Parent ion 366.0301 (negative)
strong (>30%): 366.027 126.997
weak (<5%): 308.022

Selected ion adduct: [M-H]-. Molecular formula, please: C17H15Cl2NO4. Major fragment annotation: 126.997 C6H4ClO-. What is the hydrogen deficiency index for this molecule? 10. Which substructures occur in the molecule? amide, benzene ring, aryl chloride. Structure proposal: O1CCCOc2cc(NC(=O)COc3ccc(Cl)cc3)c(Cl)cc21. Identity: N-(8-chloro-3,4-dihydro-2H-1,5-benzodioxepin-7-yl)-2-(4-chlorophenoxy)acetamide. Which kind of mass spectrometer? Bruker timsTOF Pro 2. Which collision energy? stepped 20/40/60 eV. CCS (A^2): 188.3.
